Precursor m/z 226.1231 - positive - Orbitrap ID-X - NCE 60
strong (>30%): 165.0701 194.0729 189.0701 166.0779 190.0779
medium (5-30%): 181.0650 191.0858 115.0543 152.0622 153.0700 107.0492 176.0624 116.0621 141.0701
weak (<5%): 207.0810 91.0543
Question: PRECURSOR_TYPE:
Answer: [M+H]+
Question: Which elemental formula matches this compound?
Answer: C15H15NO
Question: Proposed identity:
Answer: OG-L002
Question: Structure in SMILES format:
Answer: NC1CC1c1ccc(-c2cccc(O)c2)cc1
